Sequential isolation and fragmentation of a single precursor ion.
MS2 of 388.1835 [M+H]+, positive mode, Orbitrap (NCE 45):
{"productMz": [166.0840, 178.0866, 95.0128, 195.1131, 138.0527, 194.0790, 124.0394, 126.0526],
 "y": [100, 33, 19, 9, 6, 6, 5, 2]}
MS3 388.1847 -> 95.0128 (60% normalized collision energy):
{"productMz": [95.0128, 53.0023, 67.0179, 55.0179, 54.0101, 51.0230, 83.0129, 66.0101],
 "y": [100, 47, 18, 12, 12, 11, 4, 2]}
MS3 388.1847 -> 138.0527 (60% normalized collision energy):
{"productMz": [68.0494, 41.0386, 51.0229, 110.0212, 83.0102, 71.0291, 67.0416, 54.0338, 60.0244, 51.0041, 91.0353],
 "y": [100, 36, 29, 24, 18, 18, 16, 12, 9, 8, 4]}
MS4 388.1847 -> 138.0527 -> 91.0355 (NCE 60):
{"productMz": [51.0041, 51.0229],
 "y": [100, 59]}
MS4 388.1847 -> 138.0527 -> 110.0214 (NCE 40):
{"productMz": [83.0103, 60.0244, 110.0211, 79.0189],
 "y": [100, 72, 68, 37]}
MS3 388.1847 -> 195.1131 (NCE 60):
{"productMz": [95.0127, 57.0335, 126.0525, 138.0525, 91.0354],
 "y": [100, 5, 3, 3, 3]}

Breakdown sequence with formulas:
C18H25F3N3O3+ -(C13H22F3N3O)-> C5H3O2+
C18H25F3N3O3+ -(C13H18N2O3)-> C5H7F3N+ -(CH2FN)-> C4H5F2+
C18H25F3N3O3+ -(C13H18N2O3)-> C5H7F3N+ -(C2H4)-> C3H3F3N+
C18H25F3N3O3+ -(C8H10F3NO)-> C10H15N2O2+
1. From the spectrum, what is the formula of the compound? C18H24F3N3O3
2. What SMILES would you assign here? O=C(NC1CCN(C(=O)c2ccco2)CC1)C1CCCN(CC(F)(F)F)C1
